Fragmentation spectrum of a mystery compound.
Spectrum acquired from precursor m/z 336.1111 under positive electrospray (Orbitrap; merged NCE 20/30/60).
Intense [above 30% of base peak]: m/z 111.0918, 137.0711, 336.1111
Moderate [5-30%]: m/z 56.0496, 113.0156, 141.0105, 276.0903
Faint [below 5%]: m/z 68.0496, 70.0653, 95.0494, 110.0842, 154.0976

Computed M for [M+H]+: 336.1111 - 1.0073 = 335.1038
Taking C16H18ClN3O3 from the 35 candidates at 5 ppm (+0.5 ppm error, RDBE 9).
Here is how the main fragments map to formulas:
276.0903 C14H15ClN3O+, loss of acetic acid (C2H4O2)
154.0976 C7H12N3O+, loss of C9H7ClO2
137.0711 C7H9N2O+, loss of C9H10ClNO2
113.0156 C6H6Cl+, loss of C10H13N3O3
111.0918 C6H11N2+, loss of C10H8ClNO3
110.0842 C6H10N2+, loss of C10H9ClNO3
Rough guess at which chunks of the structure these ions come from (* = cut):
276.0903 *C(NC(=O)c1c(C)nn(C)c1C)c1cccc(Cl)c1
154.0976 *NC(=O)c1c(C)nn(C)c1C
137.0711 *C(=O)c1c(C)nn(C)c1C
113.0156 *c1cccc(Cl)c1
Final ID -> Cc1nn(C)c(C)c1C(=O)NC(CC(=O)O)c1cccc(Cl)c1 | C16H18ClN3O3
